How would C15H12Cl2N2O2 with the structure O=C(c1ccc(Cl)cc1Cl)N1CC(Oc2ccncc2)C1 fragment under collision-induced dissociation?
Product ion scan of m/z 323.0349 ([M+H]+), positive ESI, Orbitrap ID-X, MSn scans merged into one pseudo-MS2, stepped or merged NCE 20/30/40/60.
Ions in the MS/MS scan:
172.956 <100> C7H3Cl2O+
108.984 <54> C6H2Cl+
172.966 <43>
227.998 <40> C10H8Cl2NO+
323.035 <26> C15H13Cl2N2O2+
74.015 <19> C6H2+
171.972 <15> C7H4Cl2N+
86.963 <11>
197.987 <10> C9H6Cl2N+
162.971 <9>
158.976 <8>
144.961 <8> C6H3Cl2+
100.018 <6> C7H2N+
267.993 <6>
164.001 <6>
128.002 <5>
126.994 <5>
185.987 <5> C8H6Cl2N+
57.033 <3> C3H5O+
96.044 <2> C5H6NO+
